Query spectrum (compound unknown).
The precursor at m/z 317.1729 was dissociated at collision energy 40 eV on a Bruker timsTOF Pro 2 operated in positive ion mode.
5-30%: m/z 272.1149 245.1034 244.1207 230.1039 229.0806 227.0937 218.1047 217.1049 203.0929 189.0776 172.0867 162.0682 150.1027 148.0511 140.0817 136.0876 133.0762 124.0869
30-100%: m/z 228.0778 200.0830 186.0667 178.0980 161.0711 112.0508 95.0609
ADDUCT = [M+H]+
FORMULA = C15H20N6O2
SMILES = CCOc1cc(NC2CCC(=O)NC2c2cnn(C)c2)ncn1
